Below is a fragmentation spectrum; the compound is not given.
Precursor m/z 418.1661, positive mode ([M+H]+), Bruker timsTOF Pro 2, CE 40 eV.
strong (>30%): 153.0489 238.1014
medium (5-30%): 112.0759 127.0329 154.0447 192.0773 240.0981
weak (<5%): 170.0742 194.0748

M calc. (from [M+H]+): 418.1661 - 1.0073 = 417.1588 Da
How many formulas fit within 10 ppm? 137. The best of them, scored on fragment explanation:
C18H23N7O3S +1.2 ppm, 100%
C15H24FN7O4S -1.5 ppm, 100%
C17H25ClFN5O4 +2.2 ppm, 100%
C16H25FN5O5P +2.6 ppm, 100%
Coverage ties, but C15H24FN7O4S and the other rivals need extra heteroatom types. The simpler C18H23N7O3S is right (+1.2 ppm; RDBE 11).
Fragment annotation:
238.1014 C11H16N3OS+, loss of C7H8N4O2
194.0748 C9H12N3S+, loss of C9H12N4O3
192.0773 C9H10N3O2+, loss of C9H14N4OS
154.0447 C6H8N3S+, loss of C12H16N4O3
153.0489 C7H9N2S+, loss of C11H15N5O3
127.0329 C5H7N2S+, loss of C13H17N5O3
112.0759 C6H10NO+, loss of C12H14N6O2S
We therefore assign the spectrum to Cn1c(=O)c2c(ncn2CCCC(=O)N2CCN(c3nccs3)CC2)n(C)c1=O, a compound of formula C18H23N7O3S.
